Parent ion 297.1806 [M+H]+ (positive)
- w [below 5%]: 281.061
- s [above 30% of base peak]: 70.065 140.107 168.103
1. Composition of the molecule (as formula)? C15H24N2O4
2. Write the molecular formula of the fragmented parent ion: C15H25N2O4+
3. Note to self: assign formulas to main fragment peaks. 168.103 C9H14NO2+, 140.107 C8H14NO+, 70.065 C4H8N+
4. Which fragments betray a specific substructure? 70.065 = pyrrolinium (proline/pyrrolidine immonium)
5. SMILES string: CCCC(=O)N1CCCC1C(=O)N1CCCC(C(=O)O)C1
6. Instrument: Bruker timsTOF Pro 2
7. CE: 20/40/60 eV combined
8. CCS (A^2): 164.0
